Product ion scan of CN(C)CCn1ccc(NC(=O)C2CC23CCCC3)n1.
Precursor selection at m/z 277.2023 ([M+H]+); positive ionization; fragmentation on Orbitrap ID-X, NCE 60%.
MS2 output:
Mass,rel. int. [%]
42.0338,3
44.0494,7
57.0571,2
70.0649,8
72.0805,100
